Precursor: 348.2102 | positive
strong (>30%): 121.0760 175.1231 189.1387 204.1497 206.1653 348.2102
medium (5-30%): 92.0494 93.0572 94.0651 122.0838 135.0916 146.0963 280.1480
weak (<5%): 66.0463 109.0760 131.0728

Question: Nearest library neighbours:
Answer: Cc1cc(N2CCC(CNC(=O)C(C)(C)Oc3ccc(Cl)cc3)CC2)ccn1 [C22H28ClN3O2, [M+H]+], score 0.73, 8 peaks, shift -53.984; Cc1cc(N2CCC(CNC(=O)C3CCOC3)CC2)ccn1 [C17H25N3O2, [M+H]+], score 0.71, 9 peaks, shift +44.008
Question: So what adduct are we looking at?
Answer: [M+H]+
Question: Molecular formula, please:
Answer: C19H29N3OS
Question: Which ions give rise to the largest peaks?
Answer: 206.1653 C12H20N3+; 175.1231 C11H15N2+; 121.0760 C7H9N2+
Question: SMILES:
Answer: Cc1cc(N2CCC(CNC(=O)CSC3CCCC3)CC2)ccn1
Question: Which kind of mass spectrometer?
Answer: Orbitrap ID-X, MSn scans merged into one pseudo-MS2
Question: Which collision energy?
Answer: stepped or merged NCE 20/40/60/75
